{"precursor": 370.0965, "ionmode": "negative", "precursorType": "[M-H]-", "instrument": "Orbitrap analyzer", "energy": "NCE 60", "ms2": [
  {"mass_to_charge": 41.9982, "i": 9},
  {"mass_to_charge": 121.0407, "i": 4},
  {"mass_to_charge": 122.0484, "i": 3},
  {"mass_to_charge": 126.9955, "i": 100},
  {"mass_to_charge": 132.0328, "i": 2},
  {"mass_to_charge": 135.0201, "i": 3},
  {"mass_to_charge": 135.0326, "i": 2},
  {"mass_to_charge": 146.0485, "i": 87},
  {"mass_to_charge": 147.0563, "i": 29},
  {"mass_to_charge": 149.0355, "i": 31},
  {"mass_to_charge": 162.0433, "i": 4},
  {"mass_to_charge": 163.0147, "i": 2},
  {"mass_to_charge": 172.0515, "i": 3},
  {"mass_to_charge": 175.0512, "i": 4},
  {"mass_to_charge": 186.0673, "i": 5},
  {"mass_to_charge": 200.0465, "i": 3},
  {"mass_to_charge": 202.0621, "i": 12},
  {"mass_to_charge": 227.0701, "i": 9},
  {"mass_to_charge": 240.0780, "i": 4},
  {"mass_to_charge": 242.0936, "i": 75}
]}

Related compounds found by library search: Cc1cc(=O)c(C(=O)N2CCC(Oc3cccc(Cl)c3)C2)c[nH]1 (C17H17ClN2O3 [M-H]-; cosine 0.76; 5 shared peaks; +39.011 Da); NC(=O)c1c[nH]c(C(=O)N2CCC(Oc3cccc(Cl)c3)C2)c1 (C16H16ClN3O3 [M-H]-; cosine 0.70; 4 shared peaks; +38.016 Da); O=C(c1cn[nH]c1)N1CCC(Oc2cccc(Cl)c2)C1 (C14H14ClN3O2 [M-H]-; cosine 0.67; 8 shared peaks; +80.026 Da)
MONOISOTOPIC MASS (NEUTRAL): 371.1037
Molecular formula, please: C19H18ClN3O3
Note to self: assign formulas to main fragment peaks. 242.0936 C13H12N3O2-; 202.0621 C10H8N3O2-; 147.0563 C8H7N2O-; 126.9955 C6H4ClO-; 41.9982 CNO-
Key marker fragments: 41.9982 = cyanate
Putative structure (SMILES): Cn1c(=O)[nH]c2cc(C(=O)N3CCC(Oc4ccccc4Cl)C3)ccc21
